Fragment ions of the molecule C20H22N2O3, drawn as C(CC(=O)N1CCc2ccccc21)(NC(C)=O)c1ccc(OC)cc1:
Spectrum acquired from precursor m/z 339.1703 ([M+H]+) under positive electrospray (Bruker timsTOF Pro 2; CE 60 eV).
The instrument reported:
strong (>30%): 128.050 [C9H6N+]
medium (5-30%): 77.039 [C6H5+] 91.054 [C7H7+] 101.039 [C8H5+] 109.065 [C7H9O+] 118.066 [C8H8N+] 133.065 [C9H9O+] 136.076 [C8H10NO+] 146.060 [C9H8NO+]
weak (<5%): 117.057 [C8H7N+] 121.065 [C8H9O+] 161.060 [C10H9O2+]
Ion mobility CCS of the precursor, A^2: 185.6
